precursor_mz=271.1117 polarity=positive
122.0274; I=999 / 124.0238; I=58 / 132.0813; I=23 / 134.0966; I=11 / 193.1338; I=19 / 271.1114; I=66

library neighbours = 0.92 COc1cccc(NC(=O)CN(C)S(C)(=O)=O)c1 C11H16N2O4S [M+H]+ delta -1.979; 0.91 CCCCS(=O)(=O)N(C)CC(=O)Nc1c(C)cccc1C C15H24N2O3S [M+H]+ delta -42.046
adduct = [M+H]+
formula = C12H18N2O3S
fragments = 122.0274 C3H8NO2S+
groups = amide, sulfonamide, benzene ring
smiles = c1cc(C)c(NC(=O)CN(C)S(C)(=O)=O)c(C)c1
name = N-(2,6-dimethylphenyl)-2-(N-methylmethanesulfonamido)acetamide
instrument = Bruker timsTOF Pro 2
collision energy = 20 eV
ccs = 155.9
